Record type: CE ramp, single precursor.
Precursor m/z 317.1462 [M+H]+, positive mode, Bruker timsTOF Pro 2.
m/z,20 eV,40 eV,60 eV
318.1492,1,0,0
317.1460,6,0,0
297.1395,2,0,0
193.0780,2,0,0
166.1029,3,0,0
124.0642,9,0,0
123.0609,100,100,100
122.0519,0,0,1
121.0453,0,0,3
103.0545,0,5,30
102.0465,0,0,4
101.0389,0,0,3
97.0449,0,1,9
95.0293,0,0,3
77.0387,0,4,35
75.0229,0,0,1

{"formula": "C18H18F2N2O", "smiles": "N(Cc1ccc(F)c(C)c1)C1CCN(c2ccccc2F)C1=O"}
